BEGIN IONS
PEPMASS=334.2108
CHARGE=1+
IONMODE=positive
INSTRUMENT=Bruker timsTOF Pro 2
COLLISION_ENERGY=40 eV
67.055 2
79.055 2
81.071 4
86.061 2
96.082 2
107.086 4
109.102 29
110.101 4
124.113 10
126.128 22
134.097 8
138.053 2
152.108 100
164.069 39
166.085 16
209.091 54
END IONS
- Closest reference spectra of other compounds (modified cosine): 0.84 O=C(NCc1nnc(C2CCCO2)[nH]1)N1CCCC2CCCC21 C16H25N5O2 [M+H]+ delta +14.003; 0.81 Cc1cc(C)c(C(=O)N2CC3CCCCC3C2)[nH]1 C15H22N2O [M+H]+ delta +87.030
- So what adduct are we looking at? [M+H]+
- Exact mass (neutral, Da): 333.2028
- Formula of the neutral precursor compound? C16H26F3N3O
- What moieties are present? tertiary amine, urea, piperidine, pyrrolidine, trifluoromethyl
- Proposed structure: O=C(NCC1CCN(CC(F)(F)F)C1)N1CCCC2CCCC21
